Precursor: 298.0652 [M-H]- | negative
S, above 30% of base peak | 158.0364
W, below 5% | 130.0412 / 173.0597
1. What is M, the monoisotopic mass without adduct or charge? 299.0728
2. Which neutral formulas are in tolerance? C15H13N3O2S (-1.2 ppm), C8H15F5NO3P (+5.0 ppm), C8H18N3O5PS (+6.7 ppm), C14H18ClNO2S (-7.4 ppm), C9H11FN7O2P (+9.7 ppm); 48 CHNOPSFCl formulas within 10 ppm
3. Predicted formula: C15H13N3O2S
4. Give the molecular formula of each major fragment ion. 158.0364 C8H4N3O-
5. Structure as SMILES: c1(-c2ccc(NC(C)=O)cc2)noc(-c2cscc2C)n1
6. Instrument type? Bruker timsTOF Pro 2
7. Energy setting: 40 eV
8. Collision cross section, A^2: 200.9
